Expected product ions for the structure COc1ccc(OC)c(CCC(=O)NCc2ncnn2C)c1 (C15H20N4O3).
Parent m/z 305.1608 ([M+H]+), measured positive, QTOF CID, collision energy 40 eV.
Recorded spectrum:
major (>30%): 151.0764 [C9H11O2+] / 121.0659 [C8H9O+] / 84.0562 [C3H6N3+] / 113.0833 [C4H9N4+] / 96.0566 [C4H6N3+]
moderate (5-30%): 150.0684 / 123.0815 [C8H11O+] / 91.0551 [C7H7+]
